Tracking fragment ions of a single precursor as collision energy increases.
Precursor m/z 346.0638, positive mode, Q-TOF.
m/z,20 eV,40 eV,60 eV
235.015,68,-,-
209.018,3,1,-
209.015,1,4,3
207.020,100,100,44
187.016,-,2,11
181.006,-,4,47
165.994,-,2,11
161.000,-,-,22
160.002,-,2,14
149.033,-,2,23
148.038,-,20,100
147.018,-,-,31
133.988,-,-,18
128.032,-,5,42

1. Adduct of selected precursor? [M+H]+
2. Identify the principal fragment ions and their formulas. 235.015 C8H6F3N2OS+
3. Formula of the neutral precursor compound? C14H11F4N3OS
4. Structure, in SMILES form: c1cnc(SC(C)C(=O)Nc2ccccc2F)nc1C(F)(F)F
